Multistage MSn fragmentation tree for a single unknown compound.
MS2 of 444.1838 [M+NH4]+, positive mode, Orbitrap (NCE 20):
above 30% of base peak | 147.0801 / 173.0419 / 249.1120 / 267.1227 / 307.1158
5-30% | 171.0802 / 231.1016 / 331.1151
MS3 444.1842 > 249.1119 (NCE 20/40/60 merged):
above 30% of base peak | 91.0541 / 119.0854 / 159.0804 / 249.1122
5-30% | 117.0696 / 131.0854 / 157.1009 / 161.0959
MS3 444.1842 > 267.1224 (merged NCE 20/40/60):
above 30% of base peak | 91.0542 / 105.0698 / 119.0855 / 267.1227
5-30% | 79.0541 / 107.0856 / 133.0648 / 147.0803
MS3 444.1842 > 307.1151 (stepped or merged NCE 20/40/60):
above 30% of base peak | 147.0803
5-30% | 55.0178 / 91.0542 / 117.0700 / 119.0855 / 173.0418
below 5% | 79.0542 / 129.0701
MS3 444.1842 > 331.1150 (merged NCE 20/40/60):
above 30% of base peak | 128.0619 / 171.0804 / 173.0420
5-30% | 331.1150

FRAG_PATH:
C24H30NO5S+ -(C10H13NOS)-> C14H17O4+
C24H30NO5S+ -(C10H11NS)-> C14H19O5+
C24H30NO5S+ -(C4H11NO4)-> C20H19OS+
C24H30NO5S+ -(C2H11NO4)-> C22H19OS+
1. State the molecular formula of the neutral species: C24H26O5S
2. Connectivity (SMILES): Cc1ccc(C2OC(CO)C(O)C(O)C2O)cc1Cc1ccc(-c2ccccc2)s1
